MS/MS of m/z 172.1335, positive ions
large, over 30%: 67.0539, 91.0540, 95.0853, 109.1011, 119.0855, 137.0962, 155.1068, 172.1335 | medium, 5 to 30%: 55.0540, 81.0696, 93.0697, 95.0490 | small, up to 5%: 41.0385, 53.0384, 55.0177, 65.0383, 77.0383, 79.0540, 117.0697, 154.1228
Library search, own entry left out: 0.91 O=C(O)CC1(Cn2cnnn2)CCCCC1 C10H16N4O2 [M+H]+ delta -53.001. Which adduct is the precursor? [M+H]+. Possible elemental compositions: C9H17NO2 (+1.7 ppm). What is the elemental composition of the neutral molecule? C9H17NO2. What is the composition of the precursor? C9H18NO2+. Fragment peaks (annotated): 155.1068 C9H15O2+; 137.0962 C9H13O+; 119.0855 C9H11+; 109.1011 C8H13+; 95.0853 C7H11+; 93.0697 C7H9+; 91.0540 C7H7+; 67.0539 C5H7+. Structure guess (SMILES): NC1CCCCC1CCC(=O)O. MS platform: Orbitrap ID-X. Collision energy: NCE 20/30/60 merged.
